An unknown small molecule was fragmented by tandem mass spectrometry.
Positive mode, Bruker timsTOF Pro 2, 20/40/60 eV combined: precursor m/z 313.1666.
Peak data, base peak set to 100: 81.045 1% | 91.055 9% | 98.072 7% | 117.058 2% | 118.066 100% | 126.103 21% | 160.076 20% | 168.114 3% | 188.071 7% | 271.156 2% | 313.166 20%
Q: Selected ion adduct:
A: [M+H]+
Q: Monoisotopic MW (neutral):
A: 312.1586
Q: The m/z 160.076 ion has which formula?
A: C10H10NO+
Q: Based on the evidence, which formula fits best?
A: C17H20N4O2
Q: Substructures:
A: amide, benzene ring, pyrazole
Q: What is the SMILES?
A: CCn1ncc(C)c1NC(=O)C1Cc2ccccc2N1C(C)=O
